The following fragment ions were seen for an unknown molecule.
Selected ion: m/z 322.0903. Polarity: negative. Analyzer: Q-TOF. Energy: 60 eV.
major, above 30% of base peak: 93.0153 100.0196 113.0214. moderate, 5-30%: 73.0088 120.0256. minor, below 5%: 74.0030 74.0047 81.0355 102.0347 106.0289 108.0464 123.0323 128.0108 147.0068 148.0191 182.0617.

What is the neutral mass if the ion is [M-H]-? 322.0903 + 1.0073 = 323.0976 Da.
Neutral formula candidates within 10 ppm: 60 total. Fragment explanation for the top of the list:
C9H15F2N7O2S -0.1 ppm, 100%
C16H15F2NO4 +2.0 ppm, 99%
C9H12F3N7O3 +6.8 ppm, 100%
The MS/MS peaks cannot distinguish C16H15F2NO4 from C9H12F3N7O3. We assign C16H15F2NO4 (+2.0 ppm error, RDBE 9).
Fragment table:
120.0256 C7H3FN-, loss of C9H11FO4
113.0214 C6H3F2-, loss of C10H11NO4
100.0196 C7H2N-, loss of C9H12F2O4
73.0088 C6H-, loss of C10H13F2NO4
Each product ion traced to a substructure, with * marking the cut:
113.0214 *c1cccc(F)c1F
Our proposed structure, Cc1occc1C(=O)N(CCC(=O)O)Cc1cccc(F)c1F, matches the formula C16H15F2NO4.
